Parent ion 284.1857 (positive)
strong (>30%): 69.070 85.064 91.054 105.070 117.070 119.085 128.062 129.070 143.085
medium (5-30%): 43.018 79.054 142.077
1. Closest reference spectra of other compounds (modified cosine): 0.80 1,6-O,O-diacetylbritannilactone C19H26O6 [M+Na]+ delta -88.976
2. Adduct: [M+NH4]+
3. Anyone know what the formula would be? C15H22O4
4. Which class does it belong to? Prenol lipids / Terpene lactones
5. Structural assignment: C=C1C(=O)OC2CC(C)=C(C(C)CCCO)C(O)C12
6. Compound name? britannilactone
7. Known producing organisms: Pentanema britannicum, Inula japonica
8. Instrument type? Orbitrap ID-X
9. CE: 60% (normalized)
